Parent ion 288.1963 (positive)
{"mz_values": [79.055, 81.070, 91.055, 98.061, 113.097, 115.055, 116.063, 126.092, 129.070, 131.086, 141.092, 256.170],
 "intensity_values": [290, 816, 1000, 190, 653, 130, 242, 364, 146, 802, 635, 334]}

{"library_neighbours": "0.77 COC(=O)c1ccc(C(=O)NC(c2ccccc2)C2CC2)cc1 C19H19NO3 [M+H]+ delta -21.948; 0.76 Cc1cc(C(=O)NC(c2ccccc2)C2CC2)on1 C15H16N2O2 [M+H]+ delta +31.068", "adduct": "[M+H]+", "neutral_mass": "287.1885", "formula": "C18H25NO2", "diagnostic_ions": "91.055 = benzyl/tropylium", "groups": "amide, methoxy, benzene ring", "smiles": "COCCC1(C(=O)NCC2CC2c2ccccc2)CCC1", "instrument": "Bruker timsTOF Pro 2", "collision_energy": "stepped 20/40/60 eV", "ccs": "173.1"}
